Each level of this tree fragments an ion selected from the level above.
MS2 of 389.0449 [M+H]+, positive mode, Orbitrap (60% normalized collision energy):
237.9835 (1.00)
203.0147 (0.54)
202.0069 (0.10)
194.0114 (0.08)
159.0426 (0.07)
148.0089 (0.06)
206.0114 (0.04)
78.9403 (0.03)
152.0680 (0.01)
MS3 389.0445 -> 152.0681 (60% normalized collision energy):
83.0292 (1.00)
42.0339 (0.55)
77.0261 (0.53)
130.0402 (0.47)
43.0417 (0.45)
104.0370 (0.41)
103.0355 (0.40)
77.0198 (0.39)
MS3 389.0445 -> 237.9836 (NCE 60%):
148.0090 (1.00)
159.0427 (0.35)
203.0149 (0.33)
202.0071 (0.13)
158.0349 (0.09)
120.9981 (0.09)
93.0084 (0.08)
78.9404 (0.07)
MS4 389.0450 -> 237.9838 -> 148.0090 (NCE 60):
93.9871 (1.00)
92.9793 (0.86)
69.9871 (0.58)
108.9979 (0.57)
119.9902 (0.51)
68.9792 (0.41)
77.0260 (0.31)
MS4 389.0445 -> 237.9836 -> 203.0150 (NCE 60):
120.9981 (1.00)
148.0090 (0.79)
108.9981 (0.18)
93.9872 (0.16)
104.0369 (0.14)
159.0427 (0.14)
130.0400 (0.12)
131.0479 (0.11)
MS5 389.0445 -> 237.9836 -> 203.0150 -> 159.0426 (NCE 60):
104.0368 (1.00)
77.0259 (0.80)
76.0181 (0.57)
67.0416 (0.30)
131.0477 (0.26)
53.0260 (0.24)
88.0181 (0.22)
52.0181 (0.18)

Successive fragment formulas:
C15H13ClF3N4OS+ -(C9H4ClN3OS)-> C6H9F3N+
C15H13ClF3N4OS+ -(C6H8F3N)-> C9H5ClN3OS+ -(Cl)-> C9H5N3OS+ -(CS)-> C8H5N3O+
{"formula": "C15H12ClF3N4OS", "smiles": "O=C(Nc1cnc(-c2ccc(Cl)s2)nc1)N1CC2CC2(C(F)(F)F)C1"}
